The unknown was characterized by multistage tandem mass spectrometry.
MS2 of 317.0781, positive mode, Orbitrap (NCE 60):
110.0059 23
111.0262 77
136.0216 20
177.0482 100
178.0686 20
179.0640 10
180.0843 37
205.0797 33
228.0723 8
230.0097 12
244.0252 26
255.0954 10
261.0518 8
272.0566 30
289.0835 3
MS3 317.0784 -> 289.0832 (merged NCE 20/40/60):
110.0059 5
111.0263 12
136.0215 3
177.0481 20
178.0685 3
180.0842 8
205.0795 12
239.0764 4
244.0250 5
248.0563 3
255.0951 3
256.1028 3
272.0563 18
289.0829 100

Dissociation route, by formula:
C16H17N2OS2+ -(CO)-> C15H17N2S2+
Q: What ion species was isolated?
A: [M+H]+
Q: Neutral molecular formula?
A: C16H16N2OS2
Q: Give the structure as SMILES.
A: CC1N=C(c2cccs2)c2c(sc3c2CCCC3)NC1=O
